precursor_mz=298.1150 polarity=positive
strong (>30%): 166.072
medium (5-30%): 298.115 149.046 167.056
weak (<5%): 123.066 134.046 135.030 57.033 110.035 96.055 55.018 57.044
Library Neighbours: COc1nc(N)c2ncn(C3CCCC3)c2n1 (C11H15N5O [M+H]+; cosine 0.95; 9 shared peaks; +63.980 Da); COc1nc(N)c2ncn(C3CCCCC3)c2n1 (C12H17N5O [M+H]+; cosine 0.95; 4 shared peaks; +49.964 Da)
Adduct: [M+H]+
Formula: C11H15N5O5
Precursor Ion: C11H16N5O5+
Np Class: Carbohydrates; Nucleosides; Purine nucleos(t)ides
Name: Spongosine
Smiles: COc1nc(N)c2ncn(C3OC(CO)C(O)C3O)c2n1
Reported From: Vibrio harveyi
Instrument: Orbitrap ID-X
Collision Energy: stepped or merged NCE 20/30/60
